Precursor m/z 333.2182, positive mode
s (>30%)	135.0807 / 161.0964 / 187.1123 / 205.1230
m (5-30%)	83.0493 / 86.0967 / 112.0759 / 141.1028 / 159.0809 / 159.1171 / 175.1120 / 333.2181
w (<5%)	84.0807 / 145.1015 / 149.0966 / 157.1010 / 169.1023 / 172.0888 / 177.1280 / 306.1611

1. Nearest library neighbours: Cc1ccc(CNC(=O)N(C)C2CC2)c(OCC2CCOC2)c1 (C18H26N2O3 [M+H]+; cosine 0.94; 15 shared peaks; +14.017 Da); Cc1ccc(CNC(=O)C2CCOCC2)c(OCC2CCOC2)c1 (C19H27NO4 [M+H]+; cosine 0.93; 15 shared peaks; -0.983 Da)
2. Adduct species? [M+H]+
3. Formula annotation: C19H28N2O3
4. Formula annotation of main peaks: 205.1230 C13H17O2+, 187.1123 C13H15O+, 161.0964 C11H13O+, 135.0807 C9H11O+, 83.0493 C5H7O+
5. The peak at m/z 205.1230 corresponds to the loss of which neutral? C6H12N2O
6. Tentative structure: c1cc(CNC(=O)N(C)C2CCC2)c(OCC2CCOC2)cc1C
7. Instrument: Bruker timsTOF Pro 2
8. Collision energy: 20 eV
9. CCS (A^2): 178.5
